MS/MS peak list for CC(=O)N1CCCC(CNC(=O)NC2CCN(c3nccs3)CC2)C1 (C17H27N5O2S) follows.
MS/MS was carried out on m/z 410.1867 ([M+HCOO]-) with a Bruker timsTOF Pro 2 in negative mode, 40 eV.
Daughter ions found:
99.0017	308	C3H3N2S-
182.0745	999	C8H12N3S-
252.1692	227
364.1701	53
364.1761	66
